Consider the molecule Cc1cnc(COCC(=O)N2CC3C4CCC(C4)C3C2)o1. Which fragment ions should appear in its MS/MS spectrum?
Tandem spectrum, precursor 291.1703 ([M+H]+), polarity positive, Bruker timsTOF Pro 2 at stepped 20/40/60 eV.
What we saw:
93.070 : 3
96.045 : 100
136.112 : 3
138.128 : 8
150.128 : 8
154.050 : 33
196.133 : 76
291.171 : 49
